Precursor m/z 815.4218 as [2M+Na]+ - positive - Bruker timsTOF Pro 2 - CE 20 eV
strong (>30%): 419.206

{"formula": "C22H28N4O3", "precursor_ion": "C44H56N8NaO6+"}
